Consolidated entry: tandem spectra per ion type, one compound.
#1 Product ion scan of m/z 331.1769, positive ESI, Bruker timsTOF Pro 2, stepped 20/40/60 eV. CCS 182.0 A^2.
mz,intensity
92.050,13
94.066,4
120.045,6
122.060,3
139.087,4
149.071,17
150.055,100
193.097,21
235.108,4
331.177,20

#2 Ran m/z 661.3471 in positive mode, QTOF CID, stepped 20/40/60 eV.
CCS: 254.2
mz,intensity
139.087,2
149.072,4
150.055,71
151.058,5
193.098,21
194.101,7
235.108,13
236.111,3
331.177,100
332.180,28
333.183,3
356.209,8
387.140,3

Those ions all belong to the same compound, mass 330.1696 from 331.1769 as [M+H]+, 330.1699 from 661.3471 as [2M+H]+.
Q: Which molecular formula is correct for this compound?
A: C17H22N4O3
Q: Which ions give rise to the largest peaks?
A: from the [2M+H]+ precursor, 331.177 C17H23N4O3+; 235.108 C12H15N2O3+; 193.098 C10H13N2O2+; 150.055 C8H8NO2+; 149.072 C8H9N2O+
Q: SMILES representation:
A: COc1nc(C)ccc1C(=O)N1CCOCC1c1c(C)n[nH]c1C
Q: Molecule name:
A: 3-(3,5-dimethyl-1H-pyrazol-4-yl)-4-(2-methoxy-6-methylpyridine-3-carbonyl)morpholine
